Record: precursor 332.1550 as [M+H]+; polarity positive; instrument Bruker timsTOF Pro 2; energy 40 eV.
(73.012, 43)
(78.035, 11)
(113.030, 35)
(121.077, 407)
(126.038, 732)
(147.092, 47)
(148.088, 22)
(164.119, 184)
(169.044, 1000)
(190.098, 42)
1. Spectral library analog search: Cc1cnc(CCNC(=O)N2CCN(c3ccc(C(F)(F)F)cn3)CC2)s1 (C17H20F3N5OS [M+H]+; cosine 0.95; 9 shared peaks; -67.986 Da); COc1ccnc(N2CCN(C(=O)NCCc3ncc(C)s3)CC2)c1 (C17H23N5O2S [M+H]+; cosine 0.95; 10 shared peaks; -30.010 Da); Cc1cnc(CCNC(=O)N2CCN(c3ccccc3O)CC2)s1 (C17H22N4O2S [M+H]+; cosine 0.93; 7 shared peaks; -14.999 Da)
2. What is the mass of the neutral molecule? 331.1467
3. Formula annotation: C16H21N5OS
4. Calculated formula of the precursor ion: C16H22N5OS+
5. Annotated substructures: urea, pyridine, piperazine, thiazole
6. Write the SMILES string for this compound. Cc1cnc(CCNC(=O)N2CCN(c3ccccn3)CC2)s1
